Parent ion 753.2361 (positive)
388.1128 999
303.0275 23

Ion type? [2M+Na]+. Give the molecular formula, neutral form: C17H23N3O2S2. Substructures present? amide; thioether; piperidine; thiophene; pyrimidine. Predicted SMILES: Cc1sc2nc(CSC(C)C(=O)N3CCCCC3)[nH]c(=O)c2c1C. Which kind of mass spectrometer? Bruker timsTOF Pro 2. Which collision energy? 60 eV. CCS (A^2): 260.0.
